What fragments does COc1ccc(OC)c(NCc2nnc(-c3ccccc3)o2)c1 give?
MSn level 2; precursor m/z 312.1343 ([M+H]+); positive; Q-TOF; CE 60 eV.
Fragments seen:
77.0386 : 14% C6H5+
93.0578 : 20% C6H7N+
94.0651 : 8% C6H8N+
108.0450 : 11% C6H6NO+
110.0603 : 12% C6H8NO+
121.0527 : 24% C7H7NO+
122.0600 : 10% C7H8NO+
123.0686 : 7% C7H9NO+
135.0322 : 11% C7H5NO2+
136.0398 : 25% C7H6NO2+
138.0553 : 20% C7H8NO2+
150.0556 : 100% C8H8NO2+
Ion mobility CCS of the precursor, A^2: 176.4
